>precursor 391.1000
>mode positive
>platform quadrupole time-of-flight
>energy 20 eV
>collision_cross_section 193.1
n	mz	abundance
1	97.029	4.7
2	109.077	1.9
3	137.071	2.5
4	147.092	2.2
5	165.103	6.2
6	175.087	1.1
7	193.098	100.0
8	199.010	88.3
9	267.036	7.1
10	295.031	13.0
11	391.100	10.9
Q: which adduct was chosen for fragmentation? [M+H]+
Formula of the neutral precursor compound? C18H19ClN4O2S
Structural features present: amide; benzene ring; pyrazole; thiazole; aryl chloride
Which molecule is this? (2S,3S)-N-(7-chloro-1,3-benzothiazol-2-yl)-2-(1-ethyl-1H-pyrazol-4-yl)-N-methyloxolane-3-carboxamide
Annotation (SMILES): CCn1cc(C2OCCC2C(=O)N(C)c2nc3cccc(Cl)c3s2)cn1
